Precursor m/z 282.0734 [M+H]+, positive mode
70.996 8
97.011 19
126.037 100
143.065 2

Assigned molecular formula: C12H15N3OS2
Main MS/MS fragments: 126.037 C6H8NS+; 97.011 C5H5S+
Single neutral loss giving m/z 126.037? C6H8N2OS
Propose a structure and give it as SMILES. CCc1nc(CNC(=O)NCc2ccsc2)cs1
Instrument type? Bruker timsTOF Pro 2
CE: 40 eV
Collision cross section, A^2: 163.0
